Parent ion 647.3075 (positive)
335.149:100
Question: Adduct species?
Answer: [2M+Na]+
Question: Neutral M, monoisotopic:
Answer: 312.1586
Question: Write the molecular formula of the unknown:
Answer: C17H20N4O2
Question: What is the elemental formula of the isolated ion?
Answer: C34H40N8NaO4+
Question: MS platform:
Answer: Bruker timsTOF Pro 2
Question: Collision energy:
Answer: 20 eV
Question: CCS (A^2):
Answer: 260.0
